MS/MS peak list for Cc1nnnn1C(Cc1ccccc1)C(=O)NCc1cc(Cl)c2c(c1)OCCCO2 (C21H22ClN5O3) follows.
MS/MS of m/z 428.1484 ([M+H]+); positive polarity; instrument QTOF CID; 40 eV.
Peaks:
#Peak m/z	Relative [%]
287.085	12
253.053	6
212.046	8
197.037	100
169.043	9
169.006	19
133.065	4
105.069	12
